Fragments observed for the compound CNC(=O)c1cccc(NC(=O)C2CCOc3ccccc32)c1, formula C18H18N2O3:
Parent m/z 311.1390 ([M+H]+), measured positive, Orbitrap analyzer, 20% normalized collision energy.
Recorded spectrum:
TALL (30-100%):
133.0648 [C9H9O+]; 151.0866 [C8H11N2O+]; 280.0972 [C17H14NO3+]; 311.1394 [C18H19N2O3+]
SHORT (0-5%):
242.0823
